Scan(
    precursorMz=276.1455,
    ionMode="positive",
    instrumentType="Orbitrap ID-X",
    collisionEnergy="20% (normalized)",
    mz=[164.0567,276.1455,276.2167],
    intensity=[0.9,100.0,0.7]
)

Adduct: [M+H]+
Neutral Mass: 275.1382
Candidate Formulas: C13H17N5O2 (0.0 ppm), C8H18ClN9 (+3.1 ppm), C10H18FN5O3 (-4.2 ppm); 8 CHNOPSFCl formulas within 5 ppm
Formula: C13H17N5O2
